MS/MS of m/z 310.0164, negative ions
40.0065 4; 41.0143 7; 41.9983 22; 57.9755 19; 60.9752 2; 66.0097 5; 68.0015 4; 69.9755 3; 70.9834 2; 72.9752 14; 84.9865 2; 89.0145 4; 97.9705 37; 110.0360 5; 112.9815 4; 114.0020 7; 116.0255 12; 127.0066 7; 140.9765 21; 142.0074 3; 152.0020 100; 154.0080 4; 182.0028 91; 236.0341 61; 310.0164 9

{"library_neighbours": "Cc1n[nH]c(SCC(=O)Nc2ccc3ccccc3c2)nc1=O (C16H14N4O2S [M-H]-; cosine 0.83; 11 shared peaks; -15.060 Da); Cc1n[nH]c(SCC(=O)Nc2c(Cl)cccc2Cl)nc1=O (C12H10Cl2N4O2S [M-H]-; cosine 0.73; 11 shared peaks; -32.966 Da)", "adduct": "[M-H]-", "candidate_formulas": "C7H15ClFNO7S (-1.6 ppm), C11H10ClN5O2S (-2.2 ppm), C11H16Cl2NO3P (-2.6 ppm), C11H7ClF5N3 (-3.8 ppm), C14H11F2NOS2 (-4.3 ppm); 37 CHNOPSFCl formulas within 5 ppm", "formula": "C11H10ClN5O2S", "fragments": "182.0028 C6H4N3O2S-, 127.0066 C5H4ClN2-, 112.9815 C3HN2OS-, 110.0360 C4H4N3O-, 72.9752 C2HOS-, 66.0097 C2N3-, 57.9755 CNS-, 41.9983 CNO-", "smiles": "Cc1n[nH]c(SCC(=O)Nc2ccc(Cl)cn2)nc1=O", "instrument": "Orbitrap ID-X, MSn scans merged into one pseudo-MS2", "collision_energy": "merged NCE 15/20/40/60"}
